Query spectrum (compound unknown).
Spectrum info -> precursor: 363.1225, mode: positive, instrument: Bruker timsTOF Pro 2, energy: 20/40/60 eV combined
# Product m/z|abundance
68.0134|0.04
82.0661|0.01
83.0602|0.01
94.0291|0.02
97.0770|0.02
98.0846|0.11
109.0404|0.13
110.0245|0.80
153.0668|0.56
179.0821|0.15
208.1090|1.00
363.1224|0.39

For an [M+H]+ ion, the uncharged species has mass 363.1225 - 1.0073 = 362.1152 Da.
Accurate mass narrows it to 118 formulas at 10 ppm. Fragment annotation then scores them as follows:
C12H16F2N6O5 +0.6 ppm, 100%
C14H22N2O7S +1.2 ppm, 100%
C17H19ClN4O3 +1.8 ppm, 100%
C16H19N4O4P +2.3 ppm, 100%
C15H18N6O3S -2.4 ppm, 100%
Peak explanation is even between C17H19ClN4O3 and C12H16F2N6O5. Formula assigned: C17H19ClN4O3 (+1.8 ppm, RDBE 10).
Product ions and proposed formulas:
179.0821 C9H11N2O2+, loss of C8H9ClN2O
153.0668 C7H9N2O2+, loss of C10H11ClN2O
110.0245 C5H4NO2+, loss of C12H16ClN3O
109.0404 C5H5N2O+, loss of C12H15ClN2O2
98.0846 C5H10N2+, loss of C12H10ClN2O3
68.0134 C3H2NO+, loss of C14H18ClN3O2
Here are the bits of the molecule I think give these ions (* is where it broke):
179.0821 *CCN(CC*)C(=O)c1ncoc1C
110.0245 *C(=O)c1ncoc1C
109.0404 *C(=O)N1CCN(*)CC1
98.0846 *CN1CCN(*)CC1
Best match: Cc1ocnc1C(=O)N1CCN(CC(=O)Nc2ccccc2Cl)CC1 [C17H19ClN4O3]
